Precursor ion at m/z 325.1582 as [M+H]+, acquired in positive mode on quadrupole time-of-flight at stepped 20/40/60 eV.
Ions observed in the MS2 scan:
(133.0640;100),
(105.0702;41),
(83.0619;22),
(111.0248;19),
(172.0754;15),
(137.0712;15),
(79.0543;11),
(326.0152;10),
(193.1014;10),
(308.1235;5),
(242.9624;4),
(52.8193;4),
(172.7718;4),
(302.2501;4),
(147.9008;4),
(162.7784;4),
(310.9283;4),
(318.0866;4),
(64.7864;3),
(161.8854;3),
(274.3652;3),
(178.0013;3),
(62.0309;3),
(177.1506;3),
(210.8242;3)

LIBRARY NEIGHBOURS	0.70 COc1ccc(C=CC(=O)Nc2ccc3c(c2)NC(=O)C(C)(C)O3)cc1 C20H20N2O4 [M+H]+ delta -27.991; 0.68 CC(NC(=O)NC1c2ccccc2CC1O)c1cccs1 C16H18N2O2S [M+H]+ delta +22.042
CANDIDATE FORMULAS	C14H18F2N6O (-0.3 ppm), C16H24N2O3S (+0.5 ppm), C13H22F2N2O5 (+3.8 ppm), C18H25ClO3 (+5.2 ppm); 39 CHNOPSFCl formulas within 10 ppm
FORMULA	C16H24N2O3S
FRAGMENTS	133.0640 C9H9O+, 105.0702 C8H9+, 79.0543 C6H7+
RDBE	6
GROUPS	phenol; sulfonamide; benzene ring
NAME	N-cyclohexyl-N-methyl[(4-hydroxy-2,3-dihydro-1H-inden-1-yl)amino]sulfonamide
SMILES	CN(C1CCCCC1)S(=O)(=O)NC1CCc2c(O)cccc21
